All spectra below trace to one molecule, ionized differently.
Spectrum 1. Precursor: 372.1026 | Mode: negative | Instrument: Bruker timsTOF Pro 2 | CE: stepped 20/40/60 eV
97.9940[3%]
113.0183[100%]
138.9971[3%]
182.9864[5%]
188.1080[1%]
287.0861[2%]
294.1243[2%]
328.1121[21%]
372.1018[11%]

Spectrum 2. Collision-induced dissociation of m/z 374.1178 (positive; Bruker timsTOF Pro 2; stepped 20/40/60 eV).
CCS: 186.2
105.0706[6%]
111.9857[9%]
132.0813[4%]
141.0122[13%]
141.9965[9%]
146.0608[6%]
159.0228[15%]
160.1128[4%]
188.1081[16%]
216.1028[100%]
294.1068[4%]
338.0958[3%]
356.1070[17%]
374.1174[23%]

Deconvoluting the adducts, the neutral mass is 373.1099 from 372.1026 as [M-H]-, 373.1105 from 374.1178 as [M+H]+.
Question: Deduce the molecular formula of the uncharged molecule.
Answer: C18H19N3O4S
Question: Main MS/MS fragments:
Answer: from the [M+H]+ precursor, 356.1070 C18H18N3O3S+, 216.1028 C13H14NO2+, 188.1081 C12H14NO+, 141.9965 C5H4NO2S+, 141.0122 C5H5N2OS+
Question: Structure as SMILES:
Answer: Cc1ccc(N2CCC(C(=O)NCc3nc(C(=O)O)cs3)C2=O)cc1C
